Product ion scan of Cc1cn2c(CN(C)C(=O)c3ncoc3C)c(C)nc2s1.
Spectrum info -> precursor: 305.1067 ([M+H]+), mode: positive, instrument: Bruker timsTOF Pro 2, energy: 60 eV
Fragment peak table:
165.049	100	C8H9N2S+
110.024	89	C5H4NO2+
151.033	31	C7H7N2S+
125.020	19
153.049	18	C7H9N2S+
68.013	17	C3H2NO+
124.022	15
139.034	14	C6H7N2S+
Ion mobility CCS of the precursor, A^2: 168.3
